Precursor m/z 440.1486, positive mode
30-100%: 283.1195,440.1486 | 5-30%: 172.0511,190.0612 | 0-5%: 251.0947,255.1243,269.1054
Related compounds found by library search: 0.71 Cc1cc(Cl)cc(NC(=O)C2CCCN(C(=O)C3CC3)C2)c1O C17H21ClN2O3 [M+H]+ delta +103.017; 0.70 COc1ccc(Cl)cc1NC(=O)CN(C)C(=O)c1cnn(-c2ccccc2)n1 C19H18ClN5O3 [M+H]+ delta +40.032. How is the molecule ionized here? [M+H]+. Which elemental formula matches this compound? C22H22ClN5O3. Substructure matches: amide; methoxy; benzene ring; pyridine; piperidine; pyrazole; aryl chloride. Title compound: N-(5-CHLORO-2-METHOXYPHENYL)-1-[5-(PYRIDIN-2-YL)-1H-PYRAZOLE-3-CARBONYL]PIPERIDINE-3-CARBOXAMIDE. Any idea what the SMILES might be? COc1ccc(Cl)cc1NC(=O)C1CCCN(C(=O)c2cc(-c3ccccn3)n[nH]2)C1. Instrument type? Orbitrap ID-X. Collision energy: NCE 20%.
